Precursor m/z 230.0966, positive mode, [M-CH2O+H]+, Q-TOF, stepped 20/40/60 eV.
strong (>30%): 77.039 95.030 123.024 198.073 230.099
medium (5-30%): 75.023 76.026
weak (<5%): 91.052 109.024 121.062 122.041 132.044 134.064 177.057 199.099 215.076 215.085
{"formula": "C15H14FNO2", "smiles": "c1(COC)ccc(NC(=O)c2ccccc2F)cc1"}
